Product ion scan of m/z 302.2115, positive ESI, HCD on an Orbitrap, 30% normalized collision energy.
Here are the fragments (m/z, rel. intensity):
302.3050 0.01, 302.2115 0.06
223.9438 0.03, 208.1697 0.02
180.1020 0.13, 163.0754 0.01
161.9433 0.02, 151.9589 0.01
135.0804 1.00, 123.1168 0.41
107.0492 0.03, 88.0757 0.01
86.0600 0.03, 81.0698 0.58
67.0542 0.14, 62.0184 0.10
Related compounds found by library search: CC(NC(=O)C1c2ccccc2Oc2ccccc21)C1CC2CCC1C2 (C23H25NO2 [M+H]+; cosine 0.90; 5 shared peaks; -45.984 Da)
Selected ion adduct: [M+H]+
Empirical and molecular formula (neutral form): C19H27NO2
MS2 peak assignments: 135.0804 C9H11O+; 123.1168 C9H15+; 81.0698 C6H9+
Structure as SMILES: CCC(Oc1ccccc1)C(=O)NC(C)C1CC2CCC1C2
